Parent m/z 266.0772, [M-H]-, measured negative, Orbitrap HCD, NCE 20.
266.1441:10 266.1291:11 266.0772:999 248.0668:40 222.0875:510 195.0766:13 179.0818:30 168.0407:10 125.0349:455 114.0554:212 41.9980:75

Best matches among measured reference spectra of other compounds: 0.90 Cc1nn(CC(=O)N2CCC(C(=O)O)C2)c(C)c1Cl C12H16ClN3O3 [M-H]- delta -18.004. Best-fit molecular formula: C11H13N3O5. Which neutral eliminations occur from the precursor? H2O (water) to 248.0668; CO2 (carbon dioxide) to 222.0875. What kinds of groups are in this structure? carboxylic acid; amide; pyrrolidine; pyrimidine. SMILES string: c1[nH]c(=O)n(C)c(=O)c1C(=O)N1CCCC1C(=O)O.
